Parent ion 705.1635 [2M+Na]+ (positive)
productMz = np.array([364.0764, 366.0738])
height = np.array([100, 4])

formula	C14H19N3O3S2
instrument	Bruker timsTOF Pro 2
collision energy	20 eV
ccs	259.3
